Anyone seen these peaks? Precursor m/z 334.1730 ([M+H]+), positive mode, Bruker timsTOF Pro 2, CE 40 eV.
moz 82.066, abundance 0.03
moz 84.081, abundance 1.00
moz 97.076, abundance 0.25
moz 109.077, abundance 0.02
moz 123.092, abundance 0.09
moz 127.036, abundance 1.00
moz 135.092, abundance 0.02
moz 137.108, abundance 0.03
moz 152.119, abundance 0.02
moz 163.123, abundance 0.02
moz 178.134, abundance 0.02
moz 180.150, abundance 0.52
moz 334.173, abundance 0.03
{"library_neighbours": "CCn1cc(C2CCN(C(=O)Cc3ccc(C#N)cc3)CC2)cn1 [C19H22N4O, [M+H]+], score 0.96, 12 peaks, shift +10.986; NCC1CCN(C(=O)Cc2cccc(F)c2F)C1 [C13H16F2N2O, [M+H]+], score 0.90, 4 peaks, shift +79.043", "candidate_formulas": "C18H21F2N3O (+1.4 ppm), C17H26ClF2NO (-4.1 ppm), C15H28ClN3OS (+4.7 ppm), C11H24N7O3P (-6.3 ppm); 33 CHNOPSFCl formulas within 10 ppm", "formula": "C18H21F2N3O", "fragments": "180.150 C10H18N3+, 127.036 C7H5F2+, 84.081 C5H10N+", "diagnostic_ions": "84.081 = tetrahydropyridinium (piperidine type)", "smiles": "C(C)n1cc(C2CCN(C(=O)Cc3cc(F)ccc3F)CC2)cn1", "name": "2-(2,5-difluorophenyl)-1-[4-(1-ethyl-1H-pyrazol-4-yl)piperidin-1-yl]ethan-1-one"}
